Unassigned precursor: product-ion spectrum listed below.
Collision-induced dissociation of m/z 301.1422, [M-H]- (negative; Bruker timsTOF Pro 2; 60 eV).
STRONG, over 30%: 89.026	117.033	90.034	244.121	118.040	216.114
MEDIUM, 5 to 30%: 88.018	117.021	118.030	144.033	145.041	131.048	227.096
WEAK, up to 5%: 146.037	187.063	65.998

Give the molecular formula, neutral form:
C14H18N6O2
What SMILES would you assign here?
CNC(=O)NC1CCN(C(=O)c2cccc3nn[nH]c23)CC1
